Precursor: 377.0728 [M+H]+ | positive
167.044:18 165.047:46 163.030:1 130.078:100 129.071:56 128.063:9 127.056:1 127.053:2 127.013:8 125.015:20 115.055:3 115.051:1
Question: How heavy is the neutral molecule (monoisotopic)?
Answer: 376.0648
Question: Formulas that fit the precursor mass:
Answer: C15H20O7S2 (+1.3 ppm), C18H17ClN2O3S (+1.8 ppm), C8H17F5N4O3S2 (-1.9 ppm), C9H13F4N6O4P (-4.5 ppm), C14H19Cl2N4O2P (+8.7 ppm); 176 CHNOPSFCl formulas within 10 ppm
Question: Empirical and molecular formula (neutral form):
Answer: C18H17ClN2O3S
Question: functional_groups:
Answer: sulfonamide, benzene ring, aryl chloride
Question: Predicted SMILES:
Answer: O=S(=O)(Cc1noc2ccccc12)NC(c1ccc(Cl)cc1)C1CC1
Question: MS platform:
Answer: Bruker timsTOF Pro 2
Question: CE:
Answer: 40 eV
Question: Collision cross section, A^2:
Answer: 185.9
